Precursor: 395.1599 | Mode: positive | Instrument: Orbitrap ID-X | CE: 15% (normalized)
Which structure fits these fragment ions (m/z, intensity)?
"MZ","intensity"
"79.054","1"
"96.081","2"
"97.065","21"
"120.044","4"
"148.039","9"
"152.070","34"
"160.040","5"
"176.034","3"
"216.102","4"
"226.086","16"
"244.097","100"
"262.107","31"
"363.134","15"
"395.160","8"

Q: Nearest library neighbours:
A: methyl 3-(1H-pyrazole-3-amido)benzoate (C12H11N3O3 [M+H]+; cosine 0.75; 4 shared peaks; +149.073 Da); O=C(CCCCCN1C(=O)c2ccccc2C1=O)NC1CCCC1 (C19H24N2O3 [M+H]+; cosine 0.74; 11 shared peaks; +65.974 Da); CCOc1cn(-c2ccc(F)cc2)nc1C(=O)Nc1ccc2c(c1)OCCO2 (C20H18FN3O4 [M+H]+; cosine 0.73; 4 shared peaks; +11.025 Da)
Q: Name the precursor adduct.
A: [M+H]+
Q: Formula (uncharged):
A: C22H22N2O5
Q: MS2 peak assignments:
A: 363.134 C21H19N2O4+; 244.097 C14H14NO3+; 226.086 C14H12NO2+; 160.040 C9H6NO2+; 152.070 C8H10NO2+; 148.039 C8H6NO2+; 120.044 C7H6NO+; 97.065 C6H9O+
Q: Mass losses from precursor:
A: CH4O (methanol) to 363.134
Q: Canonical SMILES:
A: c1ccc2c(c1)C(=O)N(CCCCCC(=O)Nc1ccc(C(=O)OC)cc1)C2=O
